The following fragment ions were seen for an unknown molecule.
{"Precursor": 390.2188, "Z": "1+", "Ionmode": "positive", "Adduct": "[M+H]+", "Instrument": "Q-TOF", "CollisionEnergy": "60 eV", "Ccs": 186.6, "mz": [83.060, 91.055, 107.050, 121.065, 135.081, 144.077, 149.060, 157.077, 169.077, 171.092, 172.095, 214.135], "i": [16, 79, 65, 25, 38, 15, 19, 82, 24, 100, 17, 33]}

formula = C24H27N3O2
smiles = CCOc1ccccc1CCC(=O)N1CCN(c2cncc3ccccc23)CC1
